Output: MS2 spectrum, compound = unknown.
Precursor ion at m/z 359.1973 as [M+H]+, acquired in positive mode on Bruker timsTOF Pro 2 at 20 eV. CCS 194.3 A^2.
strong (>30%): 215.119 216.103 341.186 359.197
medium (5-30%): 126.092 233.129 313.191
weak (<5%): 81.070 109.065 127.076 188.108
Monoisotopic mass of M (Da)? 358.1893
Give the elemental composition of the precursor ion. C20H27N2O4+
Can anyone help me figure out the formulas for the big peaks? 341.186 C20H25N2O3+; 216.103 C13H14NO2+; 215.119 C13H15N2O+
Fragment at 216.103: C13H14NO2+
Formula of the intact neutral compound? C20H26N2O4
Structure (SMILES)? C1CC(C(=O)O)CCC1NC(=O)C1CCN(c2ccc(C)c(C)c2)C1=O
